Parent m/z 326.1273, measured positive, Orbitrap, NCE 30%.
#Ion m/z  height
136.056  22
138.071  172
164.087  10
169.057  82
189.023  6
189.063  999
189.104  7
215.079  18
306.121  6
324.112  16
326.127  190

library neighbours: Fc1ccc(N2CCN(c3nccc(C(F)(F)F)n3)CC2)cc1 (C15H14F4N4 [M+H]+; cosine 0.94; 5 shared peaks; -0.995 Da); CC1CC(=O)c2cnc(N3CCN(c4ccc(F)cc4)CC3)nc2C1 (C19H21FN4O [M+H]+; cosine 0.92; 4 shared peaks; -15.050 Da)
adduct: [M+H]+
formula: C16H15F4N3
smiles: Fc1ccc(N2CCN(c3ncccc3C(F)(F)F)CC2)cc1
